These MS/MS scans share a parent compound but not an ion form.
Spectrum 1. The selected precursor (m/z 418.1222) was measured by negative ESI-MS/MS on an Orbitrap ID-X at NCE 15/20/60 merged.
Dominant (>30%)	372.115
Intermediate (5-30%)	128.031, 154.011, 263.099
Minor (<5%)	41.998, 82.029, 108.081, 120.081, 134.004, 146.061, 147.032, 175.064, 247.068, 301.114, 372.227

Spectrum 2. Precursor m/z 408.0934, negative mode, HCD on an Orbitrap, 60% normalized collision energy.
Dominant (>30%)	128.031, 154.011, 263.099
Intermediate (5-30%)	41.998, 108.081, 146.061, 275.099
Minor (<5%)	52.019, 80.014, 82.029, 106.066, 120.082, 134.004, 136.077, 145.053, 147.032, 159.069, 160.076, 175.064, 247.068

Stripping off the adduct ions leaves 373.1240 from 418.1222 as [M+HCOO]-; 373.1240 from 408.0934 as [M+Cl]-.
FORMULA: C19H17F2N3O3
FRAGMENTS: from the [M+Cl]- precursor, 154.011 C7H2F2NO-; 146.061 C9H8NO-; 128.031 C6H4F2N-; 108.081 C7H10N-; 41.998 CNO-
SMILES: C#CCNC(=O)C(=O)c1c(C)c(C(=O)Nc2ccc(F)c(F)c2)n(C)c1C
NAME: GLP-26
